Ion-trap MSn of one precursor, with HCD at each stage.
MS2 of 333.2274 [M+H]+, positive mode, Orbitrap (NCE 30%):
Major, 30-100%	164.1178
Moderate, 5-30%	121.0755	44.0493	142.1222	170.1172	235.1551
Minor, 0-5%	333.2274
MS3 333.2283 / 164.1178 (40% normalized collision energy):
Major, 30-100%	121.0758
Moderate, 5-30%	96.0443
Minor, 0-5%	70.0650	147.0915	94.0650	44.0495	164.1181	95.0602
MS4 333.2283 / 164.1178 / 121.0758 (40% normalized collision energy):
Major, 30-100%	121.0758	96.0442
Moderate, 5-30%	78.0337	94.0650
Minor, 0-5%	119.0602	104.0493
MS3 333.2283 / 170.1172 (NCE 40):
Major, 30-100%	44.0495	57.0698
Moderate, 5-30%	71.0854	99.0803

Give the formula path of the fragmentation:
C18H29N4O2+, minus C9H15NO2 gives C9H14N3+, minus C2H5N gives C7H9N2+
C18H29N4O2+, minus C9H13N3 gives C9H16NO2+
Give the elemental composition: C18H28N4O2. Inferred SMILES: CC(NC(=O)CC(C)(C)C)C(=O)N1CCN(c2ccccn2)CC1. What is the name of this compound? 3,3-DIMETHYL-N-{1-OXO-1-[4-(PYRIDIN-2-YL)PIPERAZIN-1-YL]PROPAN-2-YL}BUTANAMIDE.
